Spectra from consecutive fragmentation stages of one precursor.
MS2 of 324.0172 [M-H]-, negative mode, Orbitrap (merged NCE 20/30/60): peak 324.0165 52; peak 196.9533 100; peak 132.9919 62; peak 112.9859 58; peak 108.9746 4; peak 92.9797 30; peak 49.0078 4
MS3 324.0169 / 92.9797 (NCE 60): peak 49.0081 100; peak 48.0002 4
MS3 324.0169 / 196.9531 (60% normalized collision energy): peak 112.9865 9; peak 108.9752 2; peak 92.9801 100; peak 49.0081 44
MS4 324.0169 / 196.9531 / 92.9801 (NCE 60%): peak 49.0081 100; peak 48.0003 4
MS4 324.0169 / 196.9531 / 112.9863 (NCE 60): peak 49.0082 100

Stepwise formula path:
C11H12F2NO4S2-, minus C6H11F2NO4S gives C5HS-
What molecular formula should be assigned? C11H13F2NO4S2. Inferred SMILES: O=C(O)C1CCCCN1S(=O)(=O)c1cscc1C(F)F.
